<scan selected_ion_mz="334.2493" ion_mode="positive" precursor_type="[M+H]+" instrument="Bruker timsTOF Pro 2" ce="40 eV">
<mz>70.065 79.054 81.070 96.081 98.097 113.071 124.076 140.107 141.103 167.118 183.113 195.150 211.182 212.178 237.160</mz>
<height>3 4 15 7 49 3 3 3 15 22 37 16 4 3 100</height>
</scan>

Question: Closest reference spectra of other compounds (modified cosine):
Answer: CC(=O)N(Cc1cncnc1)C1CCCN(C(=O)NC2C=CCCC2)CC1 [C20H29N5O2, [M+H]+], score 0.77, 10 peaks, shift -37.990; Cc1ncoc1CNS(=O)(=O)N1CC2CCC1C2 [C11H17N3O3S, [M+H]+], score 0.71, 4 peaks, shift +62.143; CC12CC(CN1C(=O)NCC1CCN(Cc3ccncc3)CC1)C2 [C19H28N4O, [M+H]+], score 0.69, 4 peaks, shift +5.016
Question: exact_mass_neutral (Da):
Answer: 333.2416
Question: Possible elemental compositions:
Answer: C19H31N3O2 (+1.2 ppm), C16H32FN3O3 (-2.2 ppm), C15H27N9 (+9.2 ppm), C14H29F2N7 (-9.7 ppm); 11 CHNOPSFCl formulas within 10 ppm
Question: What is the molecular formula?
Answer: C19H31N3O2
Question: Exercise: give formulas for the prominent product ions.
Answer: 237.160 C13H21N2O2+; 195.150 C11H19N2O+; 183.113 C9H15N2O2+; 167.118 C9H15N2O+; 98.097 C6H12N+
Question: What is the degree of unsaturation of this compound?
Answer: 6
Question: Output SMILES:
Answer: CC(=O)N(C1CCC1)C1CCCN(C(=O)NC2C=CCCC2)CC1
